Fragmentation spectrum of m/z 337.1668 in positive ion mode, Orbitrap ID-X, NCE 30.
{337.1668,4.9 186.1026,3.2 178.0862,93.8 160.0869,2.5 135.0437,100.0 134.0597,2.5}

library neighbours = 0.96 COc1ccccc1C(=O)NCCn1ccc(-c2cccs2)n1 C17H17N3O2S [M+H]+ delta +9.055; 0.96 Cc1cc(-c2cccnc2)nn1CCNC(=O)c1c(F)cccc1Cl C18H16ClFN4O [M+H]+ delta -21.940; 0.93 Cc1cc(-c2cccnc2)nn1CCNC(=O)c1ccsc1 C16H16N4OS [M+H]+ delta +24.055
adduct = [M+H]+
formula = C19H20N4O2
fragments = 186.1026 C11H12N3+; 178.0862 C10H12NO2+; 135.0437 C8H7O2+
smiles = COc1ccccc1C(=O)NCCn1nc(-c2cccnc2)cc1C
